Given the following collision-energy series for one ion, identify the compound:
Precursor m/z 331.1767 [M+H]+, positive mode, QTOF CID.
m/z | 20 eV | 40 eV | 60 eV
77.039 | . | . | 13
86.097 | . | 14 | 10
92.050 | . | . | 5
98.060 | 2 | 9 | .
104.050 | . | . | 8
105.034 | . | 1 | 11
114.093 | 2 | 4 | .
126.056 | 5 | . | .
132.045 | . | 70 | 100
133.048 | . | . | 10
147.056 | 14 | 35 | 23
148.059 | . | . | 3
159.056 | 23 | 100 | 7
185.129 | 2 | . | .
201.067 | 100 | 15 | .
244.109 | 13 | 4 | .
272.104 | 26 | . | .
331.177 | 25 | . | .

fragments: 272.104 C14H14N3O3+, 244.109 C13H14N3O2+, 201.067 C11H9N2O2+, 159.056 C9H7N2O+, 147.056 C8H7N2O+, 86.097 C5H12N+, 77.039 C6H5+
formula: C17H22N4O3
name: 2-[3-(4-oxo-1,4-dihydrocinnolin-1-yl)propanamido]-N-propylpropanamide
smiles: CCCNC(=O)C(C)NC(=O)CCn1ncc(=O)c2ccccc21
